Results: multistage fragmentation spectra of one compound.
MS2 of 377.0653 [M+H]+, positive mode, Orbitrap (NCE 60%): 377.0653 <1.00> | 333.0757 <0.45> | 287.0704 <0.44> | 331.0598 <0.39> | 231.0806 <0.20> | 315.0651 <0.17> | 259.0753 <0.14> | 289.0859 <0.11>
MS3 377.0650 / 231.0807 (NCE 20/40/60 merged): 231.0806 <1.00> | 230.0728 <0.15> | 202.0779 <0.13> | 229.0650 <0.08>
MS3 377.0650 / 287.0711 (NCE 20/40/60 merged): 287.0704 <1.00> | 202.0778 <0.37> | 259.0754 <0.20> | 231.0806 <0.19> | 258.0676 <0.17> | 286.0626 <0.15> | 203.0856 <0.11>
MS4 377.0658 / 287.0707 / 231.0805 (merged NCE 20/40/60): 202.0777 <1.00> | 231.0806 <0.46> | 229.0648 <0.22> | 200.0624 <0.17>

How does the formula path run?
C21H13O7+, minus C2H2O4 gives C19H11O3+, minus C2O2 gives C17H11O+
Question: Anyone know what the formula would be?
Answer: C21H12O7
Question: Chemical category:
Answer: 1-benzopyrans
Question: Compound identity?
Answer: 6-Carboxyfluorescein
Question: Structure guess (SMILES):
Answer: O=C(O)c1ccc2c(c1)C1(OC2=O)c2ccc(O)cc2Oc2cc(O)ccc21
